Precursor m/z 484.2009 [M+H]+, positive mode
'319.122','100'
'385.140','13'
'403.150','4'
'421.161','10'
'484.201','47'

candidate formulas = C24H29N5O4S (-0.8 ppm), C26H31Cl2N5 (-4.2 ppm), C15H36F2N5O4PS2 (+4.5 ppm), C16H36ClFN3O8P (+4.9 ppm); 125 CHNOPSFCl formulas within 5 ppm
formula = C24H29N5O4S
fragments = 319.122 C15H19N4O2S+
rdbe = 13
smiles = CCOC(=O)c1ccc(NC(=O)CSc2cc(N3CCC(C(=O)NC4CC4)CC3)ncn2)cc1
name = ETHYL 4-[2-({6-[4-(CYCLOPROPYLCARBAMOYL)PIPERIDIN-1-YL]PYRIMIDIN-4-YL}SULFANYL)ACETAMIDO]BENZOATE
instrument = Orbitrap ID-X
collision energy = NCE 20%
